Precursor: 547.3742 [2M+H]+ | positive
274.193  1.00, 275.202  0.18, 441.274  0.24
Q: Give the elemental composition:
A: C16H23N3O
Q: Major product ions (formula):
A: 274.193 C16H24N3O+
Q: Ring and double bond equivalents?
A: 7
Q: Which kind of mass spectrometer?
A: Bruker timsTOF Pro 2
Q: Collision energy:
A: 20 eV
Q: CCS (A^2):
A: 236.6
